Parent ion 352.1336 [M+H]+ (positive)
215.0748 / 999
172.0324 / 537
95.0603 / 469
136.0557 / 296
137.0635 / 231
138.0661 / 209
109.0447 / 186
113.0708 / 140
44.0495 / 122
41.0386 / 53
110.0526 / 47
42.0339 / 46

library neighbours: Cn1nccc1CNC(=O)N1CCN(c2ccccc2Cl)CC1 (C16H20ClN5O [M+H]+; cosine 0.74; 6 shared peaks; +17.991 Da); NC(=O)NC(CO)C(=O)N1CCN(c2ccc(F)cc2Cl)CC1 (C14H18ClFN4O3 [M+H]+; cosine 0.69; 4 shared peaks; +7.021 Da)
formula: C16H19ClFN5O
fragments: 215.0748 C10H13ClFN2+, 172.0324 C8H8ClFN+, 138.0661 C6H8N3O+, 137.0635 C8H8FN+, 136.0557 C8H7FN+, 113.0708 C5H9N2O+, 109.0447 C7H6F+, 95.0603 C5H7N2+
diagnostic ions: 109.0447 = fluorobenzyl
smiles: Cc1cc(CNC(=O)N2CCN(c3ccc(F)cc3Cl)CC2)n[nH]1
instrument: Orbitrap ID-X, MSn scans merged into one pseudo-MS2
collision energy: merged NCE 15/20/30/40/60
